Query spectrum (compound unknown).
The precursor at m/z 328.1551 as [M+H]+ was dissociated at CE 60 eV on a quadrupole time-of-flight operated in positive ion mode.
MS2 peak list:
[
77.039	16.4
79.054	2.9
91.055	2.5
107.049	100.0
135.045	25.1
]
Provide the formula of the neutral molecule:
C19H21NO4
What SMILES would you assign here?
O1c2ccccc2OCC1CN(CC)Cc1ccc(C(=O)O)cc1
